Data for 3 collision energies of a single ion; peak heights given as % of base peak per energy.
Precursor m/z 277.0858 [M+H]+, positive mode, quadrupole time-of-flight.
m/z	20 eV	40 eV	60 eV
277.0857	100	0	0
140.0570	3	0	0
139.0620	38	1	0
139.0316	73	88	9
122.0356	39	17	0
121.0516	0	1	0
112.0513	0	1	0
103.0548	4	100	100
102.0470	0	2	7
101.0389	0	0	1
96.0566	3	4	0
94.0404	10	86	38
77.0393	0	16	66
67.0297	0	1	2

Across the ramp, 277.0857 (C13H14ClN4O+) is the base peak at the low end and 103.0548 (C8H7+) at the high end.
{"fragments": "139.0620 C5H7N4O+; 139.0316 C8H8Cl+; 122.0356 C5H4N3O+; 103.0548 C8H7+; 94.0404 C4H4N3+; 77.0393 C6H5+", "formula": "C13H13ClN4O", "smiles": "c1cc(Cl)cc(C(C)NC(=O)c2nccnc2N)c1", "name": "3-amino-N-[1-(3-chlorophenyl)ethyl]pyrazine-2-carboxamide"}
